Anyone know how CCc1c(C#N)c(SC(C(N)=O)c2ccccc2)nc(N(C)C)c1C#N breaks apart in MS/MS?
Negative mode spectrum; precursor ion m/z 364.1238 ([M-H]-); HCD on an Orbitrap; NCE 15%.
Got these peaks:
mz = { 41.9983,149.0064,214.1092,230.0623,321.1162,364.1218 };
intensity = { 75,95,107,31,999,95 };
